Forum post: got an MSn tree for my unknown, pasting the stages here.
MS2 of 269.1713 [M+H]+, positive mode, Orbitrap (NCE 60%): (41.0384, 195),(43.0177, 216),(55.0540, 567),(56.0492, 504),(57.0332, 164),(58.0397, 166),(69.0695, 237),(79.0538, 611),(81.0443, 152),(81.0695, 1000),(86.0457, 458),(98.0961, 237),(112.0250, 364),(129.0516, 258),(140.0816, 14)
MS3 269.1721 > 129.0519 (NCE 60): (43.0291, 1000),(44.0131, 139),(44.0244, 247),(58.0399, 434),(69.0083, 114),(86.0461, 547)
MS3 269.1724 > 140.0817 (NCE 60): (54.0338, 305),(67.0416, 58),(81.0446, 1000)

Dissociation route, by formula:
C11H21N6O2+ -(C9H16O)-> C2H5N6O+
From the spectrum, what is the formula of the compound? C11H20N6O2
Annotated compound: rac-3-[(2R,3S)-2-ethyloxolan-3-yl]-1-[2-(propan-2-yl)-2H-1,2,3,4-tetrazol-5-yl]urea
Candidate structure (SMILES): C1CC(NC(=O)Nc2nnn(C(C)C)n2)C(CC)O1
